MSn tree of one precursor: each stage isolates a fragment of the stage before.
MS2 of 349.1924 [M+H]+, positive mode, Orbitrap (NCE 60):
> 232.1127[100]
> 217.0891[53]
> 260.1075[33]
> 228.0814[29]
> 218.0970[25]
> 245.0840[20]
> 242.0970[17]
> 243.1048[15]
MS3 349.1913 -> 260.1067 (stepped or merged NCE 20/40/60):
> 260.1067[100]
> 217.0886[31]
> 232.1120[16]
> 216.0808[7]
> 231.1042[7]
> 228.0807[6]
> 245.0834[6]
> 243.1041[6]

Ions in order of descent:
C22H25N2O2+ -(C4H11NO)-> C18H14NO+
Formula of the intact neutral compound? C22H24N2O2
Which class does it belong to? Styrenes
Molecule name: Acrivastine
Can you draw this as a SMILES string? c1cc(C(=CCN2CCCC2)c2cccc(C=CC(=O)O)n2)ccc1C
